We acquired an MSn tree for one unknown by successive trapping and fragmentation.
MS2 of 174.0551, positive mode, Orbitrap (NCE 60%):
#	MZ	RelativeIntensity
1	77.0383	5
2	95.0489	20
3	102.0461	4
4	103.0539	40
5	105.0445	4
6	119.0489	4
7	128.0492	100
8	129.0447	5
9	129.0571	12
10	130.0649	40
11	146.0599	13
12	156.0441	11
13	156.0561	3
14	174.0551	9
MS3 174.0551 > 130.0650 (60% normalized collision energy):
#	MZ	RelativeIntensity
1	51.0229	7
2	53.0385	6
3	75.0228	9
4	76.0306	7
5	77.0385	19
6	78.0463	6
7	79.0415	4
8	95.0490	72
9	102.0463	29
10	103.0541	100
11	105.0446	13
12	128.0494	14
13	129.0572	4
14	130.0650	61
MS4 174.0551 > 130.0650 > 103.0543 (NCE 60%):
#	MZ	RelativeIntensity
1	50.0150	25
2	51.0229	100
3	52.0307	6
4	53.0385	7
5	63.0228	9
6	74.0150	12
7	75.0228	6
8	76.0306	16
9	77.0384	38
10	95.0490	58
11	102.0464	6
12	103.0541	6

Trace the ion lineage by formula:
C10H8NO2+ -(CO2)-> C9H8N+ -(CHN)-> C8H7+
adduct	[M+H]+
formula	C10H7NO2
name	Isoquinoline-8-carboxylic acid
smiles	O=C(O)c1cccc2ccncc12
